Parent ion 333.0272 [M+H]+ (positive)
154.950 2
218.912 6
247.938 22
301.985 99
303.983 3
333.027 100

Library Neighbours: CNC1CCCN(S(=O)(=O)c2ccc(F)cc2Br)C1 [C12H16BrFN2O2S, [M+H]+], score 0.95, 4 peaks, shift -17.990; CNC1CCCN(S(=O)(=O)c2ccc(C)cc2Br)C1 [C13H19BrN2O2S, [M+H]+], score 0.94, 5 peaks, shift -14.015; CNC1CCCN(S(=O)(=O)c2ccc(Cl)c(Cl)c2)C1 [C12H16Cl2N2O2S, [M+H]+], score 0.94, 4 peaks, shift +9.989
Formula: C12H17BrN2O2S
Precursor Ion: C12H18BrN2O2S+
Smiles: CNC1CCCN(S(=O)(=O)c2cccc(Br)c2)C1
Name: 1-(3-bromobenzenesulfonyl)-N-methylpiperidin-3-amine
Instrument: Bruker timsTOF Pro 2
Collision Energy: 20 eV
Ccs: 167.1
